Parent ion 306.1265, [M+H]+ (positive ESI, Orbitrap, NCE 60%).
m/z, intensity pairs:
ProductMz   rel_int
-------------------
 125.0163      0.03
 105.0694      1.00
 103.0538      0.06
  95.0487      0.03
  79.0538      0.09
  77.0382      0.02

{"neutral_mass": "305.1198", "fragments": "105.0694 C8H9+, 103.0538 C8H7+, 79.0538 C6H7+", "formula": "C15H19N3O2S", "smiles": "CNC(=O)Cn1c(CO)cnc1SCc1ccccc1C"}
